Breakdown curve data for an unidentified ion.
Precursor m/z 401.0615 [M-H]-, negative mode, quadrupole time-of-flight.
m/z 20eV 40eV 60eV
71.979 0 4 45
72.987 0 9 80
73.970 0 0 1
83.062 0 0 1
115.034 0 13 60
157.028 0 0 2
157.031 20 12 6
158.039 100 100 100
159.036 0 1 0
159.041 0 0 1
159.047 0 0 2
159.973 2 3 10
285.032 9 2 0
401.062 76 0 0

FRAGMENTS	159.973 C6H4Cl2N-, 158.039 C5H8N3OS-
FORMULA	C16H20Cl2N4O2S
SMILES	CCCn1c(O)nnc1SC(C(=O)Nc1cc(Cl)ccc1Cl)C(C)C
